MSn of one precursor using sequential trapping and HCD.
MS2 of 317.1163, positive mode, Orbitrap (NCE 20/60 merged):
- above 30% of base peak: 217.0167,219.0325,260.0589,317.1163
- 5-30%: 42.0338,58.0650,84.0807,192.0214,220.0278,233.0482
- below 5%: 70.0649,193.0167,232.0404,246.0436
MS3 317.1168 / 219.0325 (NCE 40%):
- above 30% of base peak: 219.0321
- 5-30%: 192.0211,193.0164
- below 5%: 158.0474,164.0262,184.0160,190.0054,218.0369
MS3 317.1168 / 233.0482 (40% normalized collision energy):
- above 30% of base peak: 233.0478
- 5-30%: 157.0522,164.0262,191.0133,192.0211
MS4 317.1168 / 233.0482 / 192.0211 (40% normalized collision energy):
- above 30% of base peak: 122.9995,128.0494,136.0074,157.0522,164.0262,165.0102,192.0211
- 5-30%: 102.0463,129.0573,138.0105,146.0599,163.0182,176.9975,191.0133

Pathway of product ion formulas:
C16H18ClN4O+, minus C5H10N2 gives C11H8ClN2O+
- So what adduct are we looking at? [M+H]+
- Formula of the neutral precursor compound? C16H17ClN4O
- Identify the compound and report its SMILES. Cc1nc(N2CCN(C)CC2)c2oc3ccc(Cl)cc3c2n1
- Structure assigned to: H4 Receptor antagonist 1
